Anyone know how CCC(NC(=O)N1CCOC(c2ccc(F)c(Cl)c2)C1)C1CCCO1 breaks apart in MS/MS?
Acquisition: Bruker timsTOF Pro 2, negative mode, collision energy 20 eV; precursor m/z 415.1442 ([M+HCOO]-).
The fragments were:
369.137:100[C18H23ClFN2O3-] 214.044:78[C10H10ClFNO-] 171.002:10[C8H5ClFO-] 189.067:3 194.037:2[C10H9ClNO-]
CCS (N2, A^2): 197.8
